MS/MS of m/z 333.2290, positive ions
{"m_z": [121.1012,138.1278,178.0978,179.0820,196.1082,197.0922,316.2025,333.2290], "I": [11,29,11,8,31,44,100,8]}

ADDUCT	[M+H]+
FORMULA	C18H28N4O2
FRAGMENTS	316.2025 C18H26N3O2+; 196.1082 C9H14N3O2+; 138.1278 C9H16N+
SMILES	Cc1nc(C(C)C)[nH]c(=O)c1C(=O)NC1C2CCCC1CC(N)C2
INSTRUMENT	Orbitrap ID-X
COLLISION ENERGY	20% (normalized)
